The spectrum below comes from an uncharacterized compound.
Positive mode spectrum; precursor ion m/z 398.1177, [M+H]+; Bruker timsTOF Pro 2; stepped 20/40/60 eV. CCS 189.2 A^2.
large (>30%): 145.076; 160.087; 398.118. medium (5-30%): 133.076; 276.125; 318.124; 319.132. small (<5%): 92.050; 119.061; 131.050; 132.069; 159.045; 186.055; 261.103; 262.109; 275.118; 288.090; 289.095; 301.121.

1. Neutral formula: C20H19N3O4S
2. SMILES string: Cn1c(CNC(=O)c2oc3ccccc3c2CS(C)(=O)=O)nc2ccccc21
3. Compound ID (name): 3-(methanesulfonylmethyl)-N-[(1-methyl-1H-1,3-benzodiazol-2-yl)methyl]-1-benzofuran-2-carboxamide
